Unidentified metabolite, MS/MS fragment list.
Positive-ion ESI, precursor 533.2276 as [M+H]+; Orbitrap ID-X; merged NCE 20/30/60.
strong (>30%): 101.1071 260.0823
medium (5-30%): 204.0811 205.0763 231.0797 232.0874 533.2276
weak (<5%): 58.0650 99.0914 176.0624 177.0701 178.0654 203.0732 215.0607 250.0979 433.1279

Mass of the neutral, [M+H]+ basis: 533.2276 - 1.0073 = 532.2203 Da
Taking C29H27F3N6O from the 202 candidates at 5 ppm (+0.9 ppm error, RDBE 18).
Consistent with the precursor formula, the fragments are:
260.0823 C16H10N3O+, loss of C13H18F3N3
232.0874 C15H10N3+, loss of C14H18F3N3O
101.1071 C5H13N2+, loss of C24H15F3N4O
99.0914 C5H11N2+, loss of C24H17F3N4O
Substructure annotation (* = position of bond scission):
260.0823 *C(=O)c1ccc(C)c(C#Cc2cnc3[nH]ncc3c2)c1
232.0874 *c1ccc(C)c(C#Cc2cnc3[nH]ncc3c2)c1
101.1071 *N1CCN(C)CC1
99.0914 *N1CCN(C)CC1
Taken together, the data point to Cc1ccc(C(=O)Nc2ccc(CN3CCN(C)CC3)c(C(F)(F)F)c2)cc1C#Cc1cnc2[nH]ncc2c1 (C29H27F3N6O).
